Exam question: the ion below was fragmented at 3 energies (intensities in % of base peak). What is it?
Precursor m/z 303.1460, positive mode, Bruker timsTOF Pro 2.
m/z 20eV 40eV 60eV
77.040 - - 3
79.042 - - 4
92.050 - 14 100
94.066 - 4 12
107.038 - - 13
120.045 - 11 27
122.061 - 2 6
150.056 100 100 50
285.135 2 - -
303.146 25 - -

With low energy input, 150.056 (C8H8NO2+) is the prominent product ion; with high energy input, 92.050 (C6H6N+) is.
Ionization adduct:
[M+H]+
Top-ranked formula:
C15H18N4O3
So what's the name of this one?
N-[(1S,2R,3R)-3-hydroxy-2-(1H-pyrazol-1-yl)cyclobutyl]-2-methoxy-6-methylpyridine-3-carboxamide
SMILES:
COc1nc(C)ccc1C(=O)NC1CC(O)C1n1cccn1
